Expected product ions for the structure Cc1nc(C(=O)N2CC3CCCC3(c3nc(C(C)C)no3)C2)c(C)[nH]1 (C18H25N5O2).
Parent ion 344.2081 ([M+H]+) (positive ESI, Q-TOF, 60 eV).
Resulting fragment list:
81.0706, 31 "C6H9+"; 82.0292, 108 "C4H4NO+"; 95.0610, 122 "C5H7N2+"; 110.0974, 63 "C7H12N+"; 123.0560, 999 "C6H7N2O+"
